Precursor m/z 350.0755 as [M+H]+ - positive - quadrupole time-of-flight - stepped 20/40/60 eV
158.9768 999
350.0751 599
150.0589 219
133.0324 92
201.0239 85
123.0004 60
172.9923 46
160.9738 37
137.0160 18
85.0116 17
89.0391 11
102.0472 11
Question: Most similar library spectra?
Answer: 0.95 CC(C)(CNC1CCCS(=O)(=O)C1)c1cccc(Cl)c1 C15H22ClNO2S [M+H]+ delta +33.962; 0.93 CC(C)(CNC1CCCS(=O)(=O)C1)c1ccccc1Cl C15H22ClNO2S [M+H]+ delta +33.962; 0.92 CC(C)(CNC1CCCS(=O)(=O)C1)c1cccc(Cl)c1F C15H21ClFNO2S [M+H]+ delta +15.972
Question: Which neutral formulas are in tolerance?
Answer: C17H14F2NO3P (+0.8 ppm), C15H21Cl2NO2S (+3.5 ppm), C14H15N5O2S2 (+4.3 ppm), C19H9F2N3O2 (+5.6 ppm), C12H16ClF4NO4 (-6.2 ppm); 106 CHNOPSFCl formulas within 10 ppm
Question: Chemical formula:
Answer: C15H21Cl2NO2S
Question: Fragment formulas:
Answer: 201.0239 C10H11Cl2+; 172.9923 C8H7Cl2+; 150.0589 C5H12NO2S+; 133.0324 C5H9O2S+
Question: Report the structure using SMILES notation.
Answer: CC(C)(CNC1CCCS(=O)(=O)C1)c1ccc(Cl)c(Cl)c1
